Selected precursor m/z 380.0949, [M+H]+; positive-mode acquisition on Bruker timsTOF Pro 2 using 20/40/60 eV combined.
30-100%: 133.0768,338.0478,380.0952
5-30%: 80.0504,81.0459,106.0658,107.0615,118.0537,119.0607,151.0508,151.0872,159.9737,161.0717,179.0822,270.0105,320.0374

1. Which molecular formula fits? C16H18ClN5O2S
2. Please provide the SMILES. Clc1scnc1-c1noc(C2CCCOC2c2ccnn2C(C)C)n1
